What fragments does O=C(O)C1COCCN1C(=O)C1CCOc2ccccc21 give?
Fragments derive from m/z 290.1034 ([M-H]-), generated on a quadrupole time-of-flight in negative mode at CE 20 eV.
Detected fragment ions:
m/e: 290.102; 246.113; 177.055; 159.082; 159.045; 133.066; 130.051
height: 20; 32; 100; 3; 3; 66; 66
label: C15H16NO5-; C14H16NO3-; C10H9O3-; C11H11O-; C10H7O2-; C9H9O-; C5H8NO3-
Collision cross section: 168.4
